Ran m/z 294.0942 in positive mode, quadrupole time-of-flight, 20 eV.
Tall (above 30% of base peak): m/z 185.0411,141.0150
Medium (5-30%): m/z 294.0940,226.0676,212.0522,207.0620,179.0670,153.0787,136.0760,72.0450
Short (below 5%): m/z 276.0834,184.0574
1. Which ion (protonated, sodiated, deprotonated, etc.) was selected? [M+H]+
2. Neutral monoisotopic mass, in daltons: 293.0863
3. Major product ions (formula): 226.0676 C11H10F2NO2+; 212.0522 C10H8F2NO2+; 185.0411 C9H7F2O2+; 184.0574 C9H8F2NO+; 153.0787 C8H11NO2+; 141.0150 C7H3F2O+; 136.0760 C8H10NO+; 72.0450 C3H6NO+
4. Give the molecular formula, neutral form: C15H13F2NO3
5. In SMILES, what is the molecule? O=C(c1cccc(F)c1F)N1CCOC(c2ccco2)C1
